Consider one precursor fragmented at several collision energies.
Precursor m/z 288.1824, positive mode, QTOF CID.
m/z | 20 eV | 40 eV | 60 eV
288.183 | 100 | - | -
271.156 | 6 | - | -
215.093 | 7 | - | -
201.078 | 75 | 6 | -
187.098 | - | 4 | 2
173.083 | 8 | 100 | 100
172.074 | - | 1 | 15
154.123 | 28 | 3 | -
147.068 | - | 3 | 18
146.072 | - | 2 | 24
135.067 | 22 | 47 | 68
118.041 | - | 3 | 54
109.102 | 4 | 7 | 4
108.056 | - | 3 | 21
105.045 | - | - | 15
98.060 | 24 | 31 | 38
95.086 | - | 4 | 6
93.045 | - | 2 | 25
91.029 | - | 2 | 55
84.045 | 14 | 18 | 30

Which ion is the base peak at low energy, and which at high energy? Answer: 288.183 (C15H22N5O+) and 173.083 (C9H9N4+), respectively.
What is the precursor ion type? [M+H]+. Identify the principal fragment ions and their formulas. 201.078 C10H9N4O+; 173.083 C9H9N4+; 154.123 C9H16NO+; 147.068 C7H7N4+; 146.072 C8H8N3+; 135.067 C6H7N4+; 118.041 C6H4N3+; 108.056 C5H6N3+. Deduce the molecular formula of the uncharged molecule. C15H21N5O. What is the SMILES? Cc1cc(C#N)nc(NC2CCC(=O)NC2C(C)(C)C)n1.
